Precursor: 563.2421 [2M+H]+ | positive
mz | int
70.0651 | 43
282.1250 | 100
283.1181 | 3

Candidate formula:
C13H16FN3O3
Peak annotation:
282.1250 C13H17FN3O3+; 70.0651 C4H8N+
Best-matching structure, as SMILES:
c1cc(F)c(NC(=O)OC)cc1NC(=O)C1CCCN1
Putative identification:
methyl N-[2-fluoro-5-(pyrrolidine-2-amido)phenyl]carbamate
Which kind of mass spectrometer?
Bruker timsTOF Pro 2
Which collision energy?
stepped 20/40/60 eV
Collision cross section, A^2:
225.2
